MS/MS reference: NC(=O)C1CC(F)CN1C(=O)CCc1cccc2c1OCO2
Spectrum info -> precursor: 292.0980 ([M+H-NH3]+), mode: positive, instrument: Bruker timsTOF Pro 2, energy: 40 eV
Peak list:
{68.050, 4}[C4H6N+] {88.056, 100}[C4H7FN+] {91.055, 9}[C7H7+] {119.050, 9} {135.045, 73} {149.061, 24}
Collision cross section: 164.6
